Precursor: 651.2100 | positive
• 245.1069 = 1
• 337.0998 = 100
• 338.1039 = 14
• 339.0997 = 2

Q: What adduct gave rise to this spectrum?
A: [2M+Na]+
Q: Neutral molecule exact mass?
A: 314.1100
Q: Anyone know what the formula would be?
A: C14H19FN2O3S
Q: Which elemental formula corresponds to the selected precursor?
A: C28H38F2N4NaO6S2+
Q: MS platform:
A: Bruker timsTOF Pro 2
Q: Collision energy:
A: 20/40/60 eV combined
Q: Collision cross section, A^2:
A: 235.9
